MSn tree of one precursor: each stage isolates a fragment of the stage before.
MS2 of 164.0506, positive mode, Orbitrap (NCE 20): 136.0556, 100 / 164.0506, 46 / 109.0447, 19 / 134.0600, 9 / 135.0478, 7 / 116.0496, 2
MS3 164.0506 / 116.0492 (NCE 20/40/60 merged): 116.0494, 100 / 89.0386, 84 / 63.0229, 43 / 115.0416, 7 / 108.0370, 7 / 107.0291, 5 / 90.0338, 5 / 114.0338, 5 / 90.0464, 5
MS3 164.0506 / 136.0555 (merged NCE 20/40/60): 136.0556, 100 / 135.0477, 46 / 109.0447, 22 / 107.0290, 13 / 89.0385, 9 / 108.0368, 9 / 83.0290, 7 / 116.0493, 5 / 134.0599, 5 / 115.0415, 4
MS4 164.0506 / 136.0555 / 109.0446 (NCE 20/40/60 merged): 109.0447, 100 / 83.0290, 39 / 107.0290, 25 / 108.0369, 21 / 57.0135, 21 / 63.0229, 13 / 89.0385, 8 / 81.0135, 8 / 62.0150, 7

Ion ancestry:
C9H7FNO+, minus CHFO gives C8H6N+
C9H7FNO+, minus CO gives C8H7FN+, minus CHN gives C7H6F+
Q: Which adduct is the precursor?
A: [M+H-H2O]+
Q: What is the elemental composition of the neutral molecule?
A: C9H8FNO2
Q: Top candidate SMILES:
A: O=C(O)C1(c2ccc(F)cn2)CC1
